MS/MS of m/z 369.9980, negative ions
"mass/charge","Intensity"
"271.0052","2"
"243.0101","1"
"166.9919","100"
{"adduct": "[M-H]-", "candidate_formulas": "C13H7F6NO3S (+0.5 ppm), C11H10ClF3N3O4P (+0.9 ppm), C9H9F3N5O4PS (-3.3 ppm), C10H9ClF3N5O3S (-3.8 ppm), C10H8F3N3O7S (+4.8 ppm); 72 CHNOPSFCl formulas within 5 ppm", "formula": "C13H7F6NO3S", "name": "Batabulin", "smiles": "O=S(=O)(Nc1ccc(OC)c(F)c1)c1c(F)c(F)c(F)c(F)c1F", "instrument": "Orbitrap ID-X", "collision_energy": "NCE 60"}
